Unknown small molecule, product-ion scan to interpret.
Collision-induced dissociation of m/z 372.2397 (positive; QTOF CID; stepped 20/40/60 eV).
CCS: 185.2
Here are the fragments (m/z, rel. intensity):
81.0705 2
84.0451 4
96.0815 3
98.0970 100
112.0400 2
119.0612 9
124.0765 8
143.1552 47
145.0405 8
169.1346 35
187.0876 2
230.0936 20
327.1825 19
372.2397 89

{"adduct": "[M+H]+", "formula": "C20H29N5O2", "smiles": "CC(CNC(=O)N1CCC(CN(C)C)CC1)c1nc(-c2ccccc2)no1", "name": "4-[(dimethylamino)methyl]-N-[2-(3-phenyl-1,2,4-oxadiazol-5-yl)propyl]piperidine-1-carboxamide"}
